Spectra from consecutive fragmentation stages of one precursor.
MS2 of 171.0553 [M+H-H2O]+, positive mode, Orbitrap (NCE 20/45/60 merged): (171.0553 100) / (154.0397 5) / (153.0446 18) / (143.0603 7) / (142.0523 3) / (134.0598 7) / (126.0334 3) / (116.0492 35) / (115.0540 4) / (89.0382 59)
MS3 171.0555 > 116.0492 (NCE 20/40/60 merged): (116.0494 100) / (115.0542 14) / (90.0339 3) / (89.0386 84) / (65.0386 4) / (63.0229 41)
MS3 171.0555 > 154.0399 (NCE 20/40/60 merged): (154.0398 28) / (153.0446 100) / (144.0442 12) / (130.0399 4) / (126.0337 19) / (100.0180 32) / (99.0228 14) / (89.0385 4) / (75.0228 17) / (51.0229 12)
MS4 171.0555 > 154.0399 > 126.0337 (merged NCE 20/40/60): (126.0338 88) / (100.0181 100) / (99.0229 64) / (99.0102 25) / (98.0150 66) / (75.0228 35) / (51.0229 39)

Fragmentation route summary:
C10H7N2O+ -(C2HNO)-> C8H6N+
State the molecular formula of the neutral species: C10H8N2O2
Q: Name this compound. 2-(1H-pyrazol-4-yl)benzoic acid
Structure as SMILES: O=C(O)c1ccccc1-c1cn[nH]c1
